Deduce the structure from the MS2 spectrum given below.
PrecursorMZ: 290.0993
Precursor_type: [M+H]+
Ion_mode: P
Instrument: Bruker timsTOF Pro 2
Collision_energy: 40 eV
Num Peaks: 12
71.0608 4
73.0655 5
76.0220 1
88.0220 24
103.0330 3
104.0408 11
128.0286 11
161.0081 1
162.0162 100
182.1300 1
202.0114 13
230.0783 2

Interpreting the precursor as [M+H]+ gives M = 290.0993 - 1.0073, i.e. 289.0920 Da.
38 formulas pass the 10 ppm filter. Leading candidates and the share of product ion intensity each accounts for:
C11H19N3O2S2 +0.5 ppm, 100%
C8H20FN3O3S2 -3.4 ppm, 99%
C8H17F2N3O4S +4.3 ppm, 93%
Rather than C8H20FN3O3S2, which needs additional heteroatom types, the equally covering C11H19N3O2S2 is selected (+0.5 ppm, RDBE 4).
Fragment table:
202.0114 C6H8N3OS2+, loss of C5H12O
162.0162 C4H8N3S2+, loss of C7H12O2
128.0286 C4H6N3S+, loss of C7H14O2S
Substructure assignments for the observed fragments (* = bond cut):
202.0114 *C(=O)C(*)Sc1nnc(N(C)C)s1
162.0162 *Sc1nnc(N(C)C)s1
128.0286 *c1nnc(N(C)C)s1
Our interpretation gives methyl 2-{[5-(dimethylamino)-1,3,4-thiadiazol-2-yl]sulfanyl}-3,3-dimethylbutanoate (C11H19N3O2S2): COC(=O)C(Sc1nnc(N(C)C)s1)C(C)(C)C
